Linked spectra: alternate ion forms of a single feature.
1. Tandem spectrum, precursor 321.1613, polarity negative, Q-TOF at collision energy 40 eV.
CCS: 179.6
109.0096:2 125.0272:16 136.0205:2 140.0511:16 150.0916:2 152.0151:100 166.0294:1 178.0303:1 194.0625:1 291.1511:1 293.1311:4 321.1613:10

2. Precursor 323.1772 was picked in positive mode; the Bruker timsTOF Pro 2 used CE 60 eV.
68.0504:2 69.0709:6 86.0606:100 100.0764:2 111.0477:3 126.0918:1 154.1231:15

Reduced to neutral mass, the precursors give 322.1686 from 321.1613 as [M-H]-, 322.1699 from 323.1772 as [M+H]+.
{"formula": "C17H23FN2O3", "fragments": "from the [M+H]+ precursor, 154.1231 C9H16NO+, 111.0477 C6H6FN+, 86.0606 C4H8NO+, 69.0709 C5H9+", "smiles": "COc1cc(NC(=O)C2COCCN2CC2CCC2)ccc1F"}
